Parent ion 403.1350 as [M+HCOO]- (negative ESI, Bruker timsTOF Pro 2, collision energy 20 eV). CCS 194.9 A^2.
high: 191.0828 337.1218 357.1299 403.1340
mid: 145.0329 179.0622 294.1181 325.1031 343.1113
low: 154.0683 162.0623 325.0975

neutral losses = CH2O2 (formic acid from the adduct) to 357.1299
formula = C16H23FN2O4S
smiles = COc1cccc(F)c1C(C)NC(=O)NC1CCC(C)S(=O)(=O)C1
name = 3-[1-(2-fluoro-6-methoxyphenyl)ethyl]-1-(6-methyl-1,1-dioxo-1lambda6-thian-3-yl)urea
